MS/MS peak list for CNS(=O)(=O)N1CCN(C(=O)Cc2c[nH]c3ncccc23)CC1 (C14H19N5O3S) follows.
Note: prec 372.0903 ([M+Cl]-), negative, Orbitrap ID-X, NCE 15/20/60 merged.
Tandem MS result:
mid [5 to 30%]: [178.065 147.056 93.996 243.125]
high [over 30%]: [336.113 372.091]
